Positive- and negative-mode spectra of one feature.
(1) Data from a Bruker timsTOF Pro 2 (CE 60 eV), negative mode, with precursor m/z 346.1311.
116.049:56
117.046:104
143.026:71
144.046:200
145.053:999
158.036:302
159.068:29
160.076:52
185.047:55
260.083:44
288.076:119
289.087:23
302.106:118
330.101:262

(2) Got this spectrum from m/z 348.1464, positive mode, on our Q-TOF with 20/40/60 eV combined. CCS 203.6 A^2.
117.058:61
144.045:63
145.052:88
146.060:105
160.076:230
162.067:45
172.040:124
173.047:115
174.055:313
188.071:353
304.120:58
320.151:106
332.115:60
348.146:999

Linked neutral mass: 347.1384 from 346.1311 as [M-H]-; 347.1391 from 348.1464 as [M+H]+
FORMULA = C19H17N5O2
FRAGMENTS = from the [M+H]+ precursor, 320.151 C18H18N5O+, 188.071 C11H10NO2+, 174.055 C10H8NO2+, 172.040 C10H6NO2+, 160.076 C10H10NO+
SMILES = CC1(C)C(=O)Nc2ccc(C(=O)Nc3ccc(-n4cncn4)cc3)cc21
